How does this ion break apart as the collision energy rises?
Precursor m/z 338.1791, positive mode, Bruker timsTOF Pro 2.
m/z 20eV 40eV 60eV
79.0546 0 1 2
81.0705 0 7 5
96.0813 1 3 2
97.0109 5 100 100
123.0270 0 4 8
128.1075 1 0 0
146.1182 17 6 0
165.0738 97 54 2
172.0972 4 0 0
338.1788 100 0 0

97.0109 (C5H5S+) becomes the base peak at high energy, while 338.1788 (C18H28NO3S+) holds that role at low energy.
adduct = [M+H]+
fragments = 165.0738 C10H13S+, 146.1182 C7H16NO2+, 97.0109 C5H5S+
formula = C18H27NO3S
smiles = COCC1(CO)CCN(C(=O)C2(c3cccs3)CCCCC2)C1
